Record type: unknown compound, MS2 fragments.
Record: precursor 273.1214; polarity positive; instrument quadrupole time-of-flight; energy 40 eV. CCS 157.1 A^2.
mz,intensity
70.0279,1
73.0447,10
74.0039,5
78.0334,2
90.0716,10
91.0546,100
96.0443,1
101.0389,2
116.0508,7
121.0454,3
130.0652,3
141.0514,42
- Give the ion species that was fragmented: [M+H]+
- Neutral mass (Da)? 272.1136
- For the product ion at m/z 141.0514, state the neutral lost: C5H9FN2O
- What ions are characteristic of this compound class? 91.0546 = benzyl/tropylium
- Which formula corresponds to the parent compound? C13H15F3N2O
- Total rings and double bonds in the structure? 6
- Elucidated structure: O=C(NC(c1ccccc1)C(F)F)N1CC(CF)C1
